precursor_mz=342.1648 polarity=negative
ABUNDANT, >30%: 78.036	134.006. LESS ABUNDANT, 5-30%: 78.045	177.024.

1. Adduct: [M-H]-
2. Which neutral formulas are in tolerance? C19H25N3OS (+0.7 ppm), C14H28F2NO4P (-0.9 ppm), C11H21N9O4 (+1.2 ppm), C18H30ClNOS (-4.6 ppm), C9H20F3N9O2 (+8.4 ppm); 43 CHNOPSFCl formulas within 10 ppm
3. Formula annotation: C19H25N3OS
4. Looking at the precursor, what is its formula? C19H24N3OS-
5. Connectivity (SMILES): CC(C)Sc1ccc(C(C)NC(=O)N(C)Cc2ccncc2)cc1
6. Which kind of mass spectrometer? Bruker timsTOF Pro 2
7. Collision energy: 40 eV
8. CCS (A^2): 192.6
